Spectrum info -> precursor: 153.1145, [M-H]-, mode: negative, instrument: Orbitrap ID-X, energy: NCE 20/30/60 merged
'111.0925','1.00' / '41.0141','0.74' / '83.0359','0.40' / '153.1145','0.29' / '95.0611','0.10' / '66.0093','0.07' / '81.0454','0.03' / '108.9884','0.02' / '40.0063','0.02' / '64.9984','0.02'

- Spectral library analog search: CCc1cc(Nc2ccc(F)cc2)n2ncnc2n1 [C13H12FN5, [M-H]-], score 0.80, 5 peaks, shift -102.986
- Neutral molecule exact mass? 154.1218
- MolecularFormula: C7H14N4
- Compound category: Organonitrogen compounds / Guanidines
- Tentative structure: CCC(C)(C)N=C(N)NC#N
- Putative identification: Guancydine
